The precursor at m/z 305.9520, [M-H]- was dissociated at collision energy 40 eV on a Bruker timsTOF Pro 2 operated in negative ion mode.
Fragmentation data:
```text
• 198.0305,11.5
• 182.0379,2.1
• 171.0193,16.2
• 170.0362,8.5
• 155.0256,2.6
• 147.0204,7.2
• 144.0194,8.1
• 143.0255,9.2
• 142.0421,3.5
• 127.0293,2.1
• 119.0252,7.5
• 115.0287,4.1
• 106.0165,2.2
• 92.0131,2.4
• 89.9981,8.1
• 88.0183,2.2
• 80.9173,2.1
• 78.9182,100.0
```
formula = C11H6BrN3O3
rdbe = 10
smiles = Oc1cncc(-c2nc(-c3ccc(Br)o3)no2)c1
